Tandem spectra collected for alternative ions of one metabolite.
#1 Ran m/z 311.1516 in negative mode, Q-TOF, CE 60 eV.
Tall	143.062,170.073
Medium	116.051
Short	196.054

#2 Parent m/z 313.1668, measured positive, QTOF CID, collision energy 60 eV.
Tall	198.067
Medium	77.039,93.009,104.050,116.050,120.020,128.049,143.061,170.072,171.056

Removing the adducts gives 312.1589 from 311.1516 as [M-H]-; 312.1595 from 313.1668 as [M+H]+.
Q: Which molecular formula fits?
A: C17H20N4O2
Q: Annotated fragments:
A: from the [M+H]+ precursor, 198.067 C11H8N3O+; 170.072 C10H8N3+; 120.020 C5H2N3O+; 104.050 C7H6N+; 77.039 C6H5+
Q: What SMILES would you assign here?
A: CC1CCN(C(=O)Nc2cnc(-c3ccccc3)nc2)C1CO
